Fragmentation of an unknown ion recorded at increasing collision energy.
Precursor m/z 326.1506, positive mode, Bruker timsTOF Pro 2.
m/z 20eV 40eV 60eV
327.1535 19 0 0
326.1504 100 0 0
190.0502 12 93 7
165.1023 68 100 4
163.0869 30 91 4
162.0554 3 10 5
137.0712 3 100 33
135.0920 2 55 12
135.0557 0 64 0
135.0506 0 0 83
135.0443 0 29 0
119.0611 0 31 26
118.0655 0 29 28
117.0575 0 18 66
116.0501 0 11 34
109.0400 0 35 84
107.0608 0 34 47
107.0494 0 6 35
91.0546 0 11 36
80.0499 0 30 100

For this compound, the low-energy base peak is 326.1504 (C18H20N3O3+) and the high-energy base peak is 80.0499 (C5H6N+).
adduct	[M+H]+
fragments	190.0502 C10H8NO3+; 165.1023 C9H13N2O+; 163.0869 C9H11N2O+; 137.0712 C7H9N2O+; 135.0920 C8H11N2+; 135.0557 C7H7N2O+; 135.0443 C8H7O2+; 119.0611 C7H7N2+
formula	C18H19N3O3
smiles	CCn1cc(C(=O)N2Cc3ccc(C(=O)O)cc3C2)c(C2CC2)n1
